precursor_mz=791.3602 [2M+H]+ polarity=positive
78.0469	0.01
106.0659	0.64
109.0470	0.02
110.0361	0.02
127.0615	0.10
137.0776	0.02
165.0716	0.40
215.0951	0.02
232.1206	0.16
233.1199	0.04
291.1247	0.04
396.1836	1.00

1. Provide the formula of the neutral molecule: C21H22FN5O2
2. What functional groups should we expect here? urea, benzene ring, pyridine, pyrazole, aryl fluoride
3. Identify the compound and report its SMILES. O=C(Nc1ccn(CCc2ccncc2)n1)NC1CCCOc2cc(F)ccc21
4. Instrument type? Bruker timsTOF Pro 2
5. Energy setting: stepped 20/40/60 eV
6. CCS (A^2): 257.6
